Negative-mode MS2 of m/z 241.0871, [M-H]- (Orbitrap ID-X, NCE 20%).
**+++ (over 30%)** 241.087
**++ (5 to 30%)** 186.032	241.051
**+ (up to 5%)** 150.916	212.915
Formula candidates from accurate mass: C6H16FN4O3P (-0.1 ppm), C15H14O3 (+0.3 ppm), C7H16ClFN4O2 (-0.8 ppm), C10H15ClN4O (+3.9 ppm); 12 CHNOPSFCl formulas within 5 ppm
Based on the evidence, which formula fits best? C15H14O3
Proposed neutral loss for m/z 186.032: C4H7
Count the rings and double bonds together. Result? 9
What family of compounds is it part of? Naphthoquinones
Q: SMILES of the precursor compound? CC(C)=CCC1=C(O)c2ccccc2C(=O)C1=O
Known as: lapachol
